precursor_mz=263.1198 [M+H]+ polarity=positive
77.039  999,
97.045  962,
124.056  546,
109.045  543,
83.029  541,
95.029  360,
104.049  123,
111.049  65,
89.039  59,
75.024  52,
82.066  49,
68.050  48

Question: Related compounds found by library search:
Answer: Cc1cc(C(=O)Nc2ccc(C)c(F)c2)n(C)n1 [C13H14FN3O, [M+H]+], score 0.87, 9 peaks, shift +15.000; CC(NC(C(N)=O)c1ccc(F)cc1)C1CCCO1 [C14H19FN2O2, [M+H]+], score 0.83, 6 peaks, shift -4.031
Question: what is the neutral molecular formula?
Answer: C14H15FN2O2
Question: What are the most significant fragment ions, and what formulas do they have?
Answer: 124.056 C7H7FN+; 97.045 C6H6F+; 77.039 C6H5+
Question: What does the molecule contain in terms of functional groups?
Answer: amide; benzene ring; aryl fluoride
Question: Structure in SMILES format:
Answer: Cc1ccc(NC(=O)Cc2c(C)noc2C)cc1F
Question: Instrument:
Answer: Bruker timsTOF Pro 2
Question: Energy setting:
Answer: 60 eV
Question: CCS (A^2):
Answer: 165.2
